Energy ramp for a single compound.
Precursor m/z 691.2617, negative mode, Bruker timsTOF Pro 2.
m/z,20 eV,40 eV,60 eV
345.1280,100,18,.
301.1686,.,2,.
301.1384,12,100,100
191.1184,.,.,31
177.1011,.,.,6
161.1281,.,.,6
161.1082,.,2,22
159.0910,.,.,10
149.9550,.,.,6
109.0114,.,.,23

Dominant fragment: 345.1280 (C18H21N2O3S-) at low energy, 301.1384 (C17H21N2OS-) at high energy.
1. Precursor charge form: [2M-H]-
2. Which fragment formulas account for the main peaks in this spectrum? 345.1280 C18H21N2O3S-, 301.1384 C17H21N2OS-, 191.1184 C11H15N2O-, 161.1082 C10H13N2-, 159.0910 C10H11N2-, 109.0114 C6H5S-
3. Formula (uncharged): C18H22N2O3S
4. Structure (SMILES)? COc1ccccc1N1CCN(Cc2cc(C(=O)O)sc2C)CC1
